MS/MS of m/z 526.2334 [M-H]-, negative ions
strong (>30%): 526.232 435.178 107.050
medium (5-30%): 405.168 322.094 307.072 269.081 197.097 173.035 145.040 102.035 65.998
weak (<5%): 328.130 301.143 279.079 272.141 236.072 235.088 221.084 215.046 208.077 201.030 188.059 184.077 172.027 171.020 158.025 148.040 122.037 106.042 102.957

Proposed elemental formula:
C31H33N3O5
For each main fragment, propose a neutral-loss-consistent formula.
435.178 C24H25N3O5-, 307.072 C17H11N2O4-, 173.035 C9H5N2O2-, 107.050 C7H7O-, 102.035 C7H4N-
Best-matching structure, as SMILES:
Cc1cc(C(O)=C2C(=O)C(=O)N(CCCN3CCOCC3)C2c2ccncc2)ccc1OCc1ccccc1
Instrument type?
Orbitrap ID-X
Which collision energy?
stepped or merged NCE 20/30/60
